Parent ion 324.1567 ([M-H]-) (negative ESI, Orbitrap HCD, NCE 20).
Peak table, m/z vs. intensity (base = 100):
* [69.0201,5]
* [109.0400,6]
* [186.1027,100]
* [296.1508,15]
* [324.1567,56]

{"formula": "C16H19N7O", "smiles": "O=C(CCCn1cnnn1)N1CCCC1c1nc2ccccc2[nH]1"}
